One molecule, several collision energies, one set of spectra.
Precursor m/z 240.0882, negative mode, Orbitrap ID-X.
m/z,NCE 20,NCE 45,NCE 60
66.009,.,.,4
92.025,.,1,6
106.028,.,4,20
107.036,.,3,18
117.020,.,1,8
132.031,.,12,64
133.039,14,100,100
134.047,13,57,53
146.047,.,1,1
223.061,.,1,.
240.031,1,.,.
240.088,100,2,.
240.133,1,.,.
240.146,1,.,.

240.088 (C12H10N5O-) dominates at low energy and 133.039 (C5H3N5-) at high energy.
ADDUCT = [M-H]-
FRAGMENTS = 134.047 C5H4N5-; 133.039 C5H3N5-; 132.031 C5H2N5-
FORMULA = C12H11N5O
SMILES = Oc1cccc(CNc2ncnc3nc[nH]c23)c1
NAME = 3-[(9H-purin-6-ylamino)methyl]phenol
